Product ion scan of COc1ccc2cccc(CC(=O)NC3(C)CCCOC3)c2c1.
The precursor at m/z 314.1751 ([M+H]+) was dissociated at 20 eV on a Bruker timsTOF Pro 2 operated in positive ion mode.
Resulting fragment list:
Strong [>30%]	116.1077, 171.0812, 314.1758
Medium [5-30%]	99.0810, 199.0761, 216.1024
Weak [<5%]	296.1655
